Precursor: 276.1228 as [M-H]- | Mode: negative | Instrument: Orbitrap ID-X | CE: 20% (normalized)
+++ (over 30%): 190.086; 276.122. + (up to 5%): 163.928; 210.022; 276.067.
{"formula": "C15H19NO4", "precursor_ion": "C15H18NO4-", "fragments": "190.086 C11H12NO2-", "groups": "carboxylic acid; amide; benzene ring", "smiles": "C(C)(CNC(=O)c1cccc(C2CCOC2)c1)C(=O)O"}
